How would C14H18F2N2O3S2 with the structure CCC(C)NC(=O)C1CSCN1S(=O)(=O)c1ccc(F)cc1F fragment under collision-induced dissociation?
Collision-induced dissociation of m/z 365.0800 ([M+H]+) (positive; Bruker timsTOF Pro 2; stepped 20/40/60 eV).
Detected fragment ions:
large [> 30 %]: 86.0063 [C3H4NS+], 113.0206, 129.0156, 176.9825, 263.9963 [C9H8F2NO2S2+], 365.0804 [C14H19F2N2O3S2+]
medium [5–30 %]: 86.0969 [C5H12N+], 88.0220 [C3H6NS+], 101.0206, 141.0267, 160.9877 [C6H3F2OS+], 172.0797, 265.9917, 309.0179 [C10H11F2N2O3S2+]
small [≤ 5 %]: 86.9903 [C3H3OS+], 104.0171 [C3H6NOS+], 116.0172, 160.0802 [C7H14NOS+], 178.9783, 178.9981
Ion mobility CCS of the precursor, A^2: 174.7
